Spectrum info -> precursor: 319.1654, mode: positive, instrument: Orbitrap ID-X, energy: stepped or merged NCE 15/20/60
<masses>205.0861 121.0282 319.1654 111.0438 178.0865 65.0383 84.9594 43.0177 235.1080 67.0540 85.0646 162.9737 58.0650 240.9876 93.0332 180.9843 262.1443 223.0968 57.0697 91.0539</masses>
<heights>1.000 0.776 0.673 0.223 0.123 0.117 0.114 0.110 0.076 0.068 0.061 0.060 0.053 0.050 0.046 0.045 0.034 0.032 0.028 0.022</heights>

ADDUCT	[M+H]+
FORMULA	C17H22N2O4
GROUPS	amide, lactam, benzene ring, piperazine
SMILES	CN1CCN(C(=O)c2cccc(OCC3CCCO3)c2)CC1=O
